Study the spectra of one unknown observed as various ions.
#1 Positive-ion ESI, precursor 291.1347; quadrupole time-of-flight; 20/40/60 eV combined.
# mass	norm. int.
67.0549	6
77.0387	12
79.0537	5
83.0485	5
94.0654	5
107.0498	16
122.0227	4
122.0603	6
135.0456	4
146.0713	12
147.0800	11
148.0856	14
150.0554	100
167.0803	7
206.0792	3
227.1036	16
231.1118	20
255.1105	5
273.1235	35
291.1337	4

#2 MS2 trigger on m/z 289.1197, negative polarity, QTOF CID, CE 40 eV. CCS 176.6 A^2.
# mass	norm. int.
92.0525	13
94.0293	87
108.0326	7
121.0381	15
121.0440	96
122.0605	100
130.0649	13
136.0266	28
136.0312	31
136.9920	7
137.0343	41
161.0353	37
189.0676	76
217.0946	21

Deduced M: 290.1274 from 291.1347 as [M+H]+; 290.1270 from 289.1197 as [M-H]-.
Molecular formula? C15H18N2O4
Key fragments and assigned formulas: from the [M+H]+ precursor, 273.1235 C15H17N2O3+; 231.1118 C13H15N2O2+; 150.0554 C8H8NO2+; 107.0498 C7H7O+; 77.0387 C6H5+
Library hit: (1RS,1'RS&,2RS,2'RS&)-2'-(2-cyclobutyl-1,3-oxazole-4-amido)-[1,1'-bi(cyclopropane)]-2-carboxylic acid
Molecular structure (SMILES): C1(C2CC2NC(=O)c2coc(C3CCC3)n2)CC1C(=O)O
